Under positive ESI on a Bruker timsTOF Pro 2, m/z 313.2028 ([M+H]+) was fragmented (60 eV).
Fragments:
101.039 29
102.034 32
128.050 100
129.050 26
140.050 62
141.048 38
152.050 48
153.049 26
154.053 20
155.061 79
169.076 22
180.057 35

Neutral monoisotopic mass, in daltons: 312.1950
Which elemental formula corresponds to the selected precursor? C18H25N4O+
Fragment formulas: 155.061 C10H7N2+; 152.050 C11H6N+; 140.050 C10H6N+
Assign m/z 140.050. C10H6N+
To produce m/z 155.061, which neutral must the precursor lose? C8H18N2O
Assigned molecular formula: C18H24N4O
What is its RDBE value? 9
Structural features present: alcohol; secondary amine; nitrile; benzene ring; pyrazole
Propose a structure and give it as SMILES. Cn1cc(CNCC(O)C(C)(C)C)c(-c2ccc(C#N)cc2)n1
